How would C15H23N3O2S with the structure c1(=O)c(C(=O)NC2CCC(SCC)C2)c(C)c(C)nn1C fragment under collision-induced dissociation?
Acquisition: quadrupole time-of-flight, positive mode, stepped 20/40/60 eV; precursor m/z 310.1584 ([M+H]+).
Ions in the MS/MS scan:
+++ (above 30% of base peak)	129.0741, 136.0401, 164.0827, 165.0668, 310.1589
++ (5-30%)	67.0545, 80.0497, 108.0453, 137.0719, 182.0929, 248.1394
+ (below 5%)	65.0389, 75.0265, 92.0503
